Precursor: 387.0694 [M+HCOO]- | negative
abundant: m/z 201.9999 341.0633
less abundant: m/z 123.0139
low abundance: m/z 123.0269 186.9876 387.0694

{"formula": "C14H18N2O4S2", "smiles": "CSc1ccc(S(=O)(=O)N2CC3(CC(O)CNC3=O)C2)cc1", "instrument": "Bruker timsTOF Pro 2", "collision_energy": "stepped 20/40/60 eV", "ccs": "179.0"}
